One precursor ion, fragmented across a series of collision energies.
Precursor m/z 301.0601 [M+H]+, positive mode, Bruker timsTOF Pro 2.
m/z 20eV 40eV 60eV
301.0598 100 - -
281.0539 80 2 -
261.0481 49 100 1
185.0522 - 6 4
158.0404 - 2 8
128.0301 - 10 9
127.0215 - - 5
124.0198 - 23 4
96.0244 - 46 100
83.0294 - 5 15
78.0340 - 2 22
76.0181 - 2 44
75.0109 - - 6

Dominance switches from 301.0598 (C13H9F4N2O2+) to 96.0244 (C5H3FN+) across the collision energy range.
Q: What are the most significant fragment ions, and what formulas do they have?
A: 281.0539 C13H8F3N2O2+, 261.0481 C13H7F2N2O2+, 128.0301 C6H4F2N+, 124.0198 C6H3FNO+, 96.0244 C5H3FN+, 83.0294 C5H4F+, 78.0340 C5H4N+, 76.0181 C5H2N+
Q: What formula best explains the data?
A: C13H8F4N2O2
Q: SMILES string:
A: O=C(Nc1ccc(O)cc1F)c1cccnc1C(F)(F)F
